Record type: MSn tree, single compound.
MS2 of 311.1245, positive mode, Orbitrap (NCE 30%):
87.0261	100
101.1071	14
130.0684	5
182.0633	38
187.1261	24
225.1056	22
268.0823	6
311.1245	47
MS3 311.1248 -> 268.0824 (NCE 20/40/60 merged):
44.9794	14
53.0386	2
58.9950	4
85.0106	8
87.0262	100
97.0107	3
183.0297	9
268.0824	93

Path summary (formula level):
C15H23N2OS2+ -(C2H5N)-> C13H18NOS2+
adduct	[M+H]+
formula	C15H22N2OS2
smiles	O=C(Cc1ccsc1)N1CCCN(C2CCSC2)CC1
